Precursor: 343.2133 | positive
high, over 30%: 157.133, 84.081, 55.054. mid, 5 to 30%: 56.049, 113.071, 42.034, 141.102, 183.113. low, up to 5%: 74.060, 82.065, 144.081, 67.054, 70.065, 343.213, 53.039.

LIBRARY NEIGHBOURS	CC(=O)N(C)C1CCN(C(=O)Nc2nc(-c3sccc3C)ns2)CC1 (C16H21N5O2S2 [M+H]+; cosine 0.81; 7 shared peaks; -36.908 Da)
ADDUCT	[M+H]+
FORMULA	C19H26N4O2
FRAGMENTS	157.133 C8H17N2O+; 113.071 C5H9N2O+; 84.081 C5H10N+; 56.049 C3H6N+; 55.054 C4H7+
SMILES	CC(=O)N(C)C1CCN(C(=O)NCCc2cccc3[nH]ccc23)CC1
INSTRUMENT	Orbitrap ID-X, MSn scans merged into one pseudo-MS2
COLLISION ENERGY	merged NCE 15/20/40/60
